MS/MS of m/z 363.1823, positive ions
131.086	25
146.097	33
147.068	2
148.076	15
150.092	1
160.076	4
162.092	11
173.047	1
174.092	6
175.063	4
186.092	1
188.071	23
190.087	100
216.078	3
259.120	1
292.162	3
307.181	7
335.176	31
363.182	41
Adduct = [M+H]+
Formula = C21H22N4O2
Fragments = 216.078 C11H10N3O2+; 174.092 C11H12NO+; 162.092 C10H12NO+; 160.076 C10H10NO+; 148.076 C9H10NO+; 146.097 C10H12N+; 131.086 C10H11+
Smiles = COc1ccc(-n2nnc(C(=O)N3Cc4ccccc4CC3C)c2C)cc1
Instrument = Bruker timsTOF Pro 2
Collision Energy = 20 eV
Ccs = 192.3
